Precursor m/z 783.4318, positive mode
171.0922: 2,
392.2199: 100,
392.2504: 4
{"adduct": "[2M+H]+", "neutral_mass": "391.2121", "formula": "C21H25N7O", "fragments": "392.2199 C21H26N7O+", "smiles": "c1(C(=O)N2Cc3cnn(-c4ccccc4)c3CC(C)(C)C2)nc2n(n1)CCCN2", "instrument": "Bruker timsTOF Pro 2", "collision_energy": "40 eV", "ccs": "267.9"}
